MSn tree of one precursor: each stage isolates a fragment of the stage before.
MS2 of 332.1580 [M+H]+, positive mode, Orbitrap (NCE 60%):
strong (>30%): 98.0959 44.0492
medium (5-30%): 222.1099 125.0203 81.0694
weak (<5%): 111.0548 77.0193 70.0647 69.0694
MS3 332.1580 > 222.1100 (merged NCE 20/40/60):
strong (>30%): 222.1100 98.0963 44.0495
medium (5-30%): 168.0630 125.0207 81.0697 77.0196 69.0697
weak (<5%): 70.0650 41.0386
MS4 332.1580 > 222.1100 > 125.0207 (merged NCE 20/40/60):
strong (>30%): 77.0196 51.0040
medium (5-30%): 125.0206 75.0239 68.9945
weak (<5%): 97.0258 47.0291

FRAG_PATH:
C15H21F3N3O2+ -(C5H6N2O)-> C10H15F3NO+ -(C6H11N)-> C4H4F3O+
Q: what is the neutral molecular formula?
C15H20F3N3O2
Proposed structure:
c1(C)cnc(OCC2CCCN(C(=O)CCC(F)(F)F)C2)nc1
